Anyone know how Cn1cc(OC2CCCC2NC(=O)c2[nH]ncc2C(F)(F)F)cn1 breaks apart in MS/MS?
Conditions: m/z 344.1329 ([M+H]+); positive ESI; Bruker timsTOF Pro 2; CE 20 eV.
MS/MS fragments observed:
- big peaks, 30-100%: 344.133 246.085
- mid-size peaks, 5-30%: 226.080 180.039 84.081 163.012 160.033 99.056
- small peaks, 0-5%: 324.127 165.103 304.121 284.114 206.073
